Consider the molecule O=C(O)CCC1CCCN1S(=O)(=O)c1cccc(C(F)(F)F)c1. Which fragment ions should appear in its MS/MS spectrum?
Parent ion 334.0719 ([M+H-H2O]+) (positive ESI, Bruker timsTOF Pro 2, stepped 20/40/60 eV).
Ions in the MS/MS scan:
95.030 78
124.076 75
145.026 999
173.033 113
208.988 135
334.072 394
CCS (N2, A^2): 162.9
